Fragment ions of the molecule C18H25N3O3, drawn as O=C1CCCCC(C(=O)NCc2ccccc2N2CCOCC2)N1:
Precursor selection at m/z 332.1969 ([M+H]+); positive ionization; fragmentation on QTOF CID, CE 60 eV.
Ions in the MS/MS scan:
ABUNDANT, >30%: [91.055,117.058,118.066,120.081,131.073,132.081,146.097,148.113,176.108]
LESS ABUNDANT, 5-30%: [105.070,112.076,130.066,133.088,134.097,144.081]
LOW ABUNDANCE, <5%: [84.081]
Collision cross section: 179.1
